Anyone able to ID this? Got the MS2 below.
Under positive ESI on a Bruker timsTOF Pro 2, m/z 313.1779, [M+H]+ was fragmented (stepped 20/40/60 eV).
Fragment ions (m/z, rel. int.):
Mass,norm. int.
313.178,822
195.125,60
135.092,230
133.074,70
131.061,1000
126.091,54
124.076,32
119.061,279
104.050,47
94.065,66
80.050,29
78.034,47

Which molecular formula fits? C16H20N6O
SMILES: COC1CN(Cc2cccc3nccn23)CC1c1cn(C)nn1
Chemical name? 4-[(3S,4S)-1-({imidazo[1,2-a]pyridin-5-yl}methyl)-4-methoxypyrrolidin-3-yl]-1-methyl-1H-1,2,3-triazole
